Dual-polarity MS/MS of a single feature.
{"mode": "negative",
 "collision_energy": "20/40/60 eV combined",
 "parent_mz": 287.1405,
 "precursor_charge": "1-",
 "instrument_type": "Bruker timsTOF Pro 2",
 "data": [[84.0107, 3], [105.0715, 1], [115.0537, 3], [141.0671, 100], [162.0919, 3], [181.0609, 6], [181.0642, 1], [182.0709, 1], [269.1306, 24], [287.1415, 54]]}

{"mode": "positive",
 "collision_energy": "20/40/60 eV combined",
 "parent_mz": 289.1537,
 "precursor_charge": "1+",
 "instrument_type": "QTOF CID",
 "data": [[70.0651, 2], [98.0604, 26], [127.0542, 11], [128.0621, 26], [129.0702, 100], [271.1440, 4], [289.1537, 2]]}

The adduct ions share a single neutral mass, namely 288.1478 from 287.1405 as [M-H]-; 288.1464 from 289.1537 as [M+H]+.
1. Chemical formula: C16H20N2O3
2. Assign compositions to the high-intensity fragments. from the [M-H]- precursor, 269.1306 C16H17N2O2-, 181.0609 C8H9N2O3-, 141.0671 C6H9N2O2-, 115.0537 C9H7-
3. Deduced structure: CN1C(=O)CCC1C(=O)NCC1(O)Cc2ccccc2C1
